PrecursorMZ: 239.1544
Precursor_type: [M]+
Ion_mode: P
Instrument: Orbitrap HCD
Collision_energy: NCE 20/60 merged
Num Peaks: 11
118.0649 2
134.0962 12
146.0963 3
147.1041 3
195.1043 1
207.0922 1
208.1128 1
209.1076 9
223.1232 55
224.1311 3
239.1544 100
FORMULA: C16H19N2+
SMILES: CN(C)c1ccc(C=Cc2cccc[n+]2C)cc1
